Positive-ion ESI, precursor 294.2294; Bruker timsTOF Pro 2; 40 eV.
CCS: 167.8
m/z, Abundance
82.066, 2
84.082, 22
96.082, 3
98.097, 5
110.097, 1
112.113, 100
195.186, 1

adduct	[M+H]+
formula	C15H27N5O
groups	alcohol, tertiary amine, piperidine, pyrrolidine
smiles	CN1CCCC1CCN1CCCC(n2cc(CO)nn2)C1
